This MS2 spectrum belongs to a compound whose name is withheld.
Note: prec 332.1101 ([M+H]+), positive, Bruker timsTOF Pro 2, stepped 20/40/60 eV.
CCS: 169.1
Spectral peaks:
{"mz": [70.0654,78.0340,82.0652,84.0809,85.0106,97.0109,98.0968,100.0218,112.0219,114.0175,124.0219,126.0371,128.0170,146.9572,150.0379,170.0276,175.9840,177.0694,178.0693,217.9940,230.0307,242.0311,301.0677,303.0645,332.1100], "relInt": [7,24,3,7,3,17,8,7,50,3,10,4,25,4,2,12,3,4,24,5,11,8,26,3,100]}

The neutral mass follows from [M+H]+ as 332.1101 - 1.0073 = 331.1028 Da.
Q: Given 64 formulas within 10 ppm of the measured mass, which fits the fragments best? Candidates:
C11H15F2N7OS +0.4 ppm, 94%
C13H21N3O3S2 +1.2 ppm, 98%
C14H14FN7S +3.9 ppm, 87%
Result: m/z 146.9572 explained (C4H3O2S2+, C13H21N3O3S2); not explained (C11H15F2N7OS).
Final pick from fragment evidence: C13H21N3O3S2, at +1.2 ppm, RDBE 5.
My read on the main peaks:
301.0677 C12H17N2O3S2+, loss of methylamine (CH5N)
128.0170 C5H6NOS+, loss of C8H16N2O2S
112.0219 C5H6NS+, loss of C8H16N2O3S
97.0109 C5H5S+, loss of C8H17N3O3S
78.0340 C5H4N+, loss of C8H18N2O3S2
Substructures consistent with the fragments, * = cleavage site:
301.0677 *CC1CCCN1S(=O)(=O)c1ccc(CNC(C)=O)s1
112.0219 *NCc1ccc(*)s1
97.0109 *Cc1ccc(*)s1
Record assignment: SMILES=CNCC1CCCN1S(=O)(=O)c1ccc(CNC(C)=O)s1; formula=C13H21N3O3S2
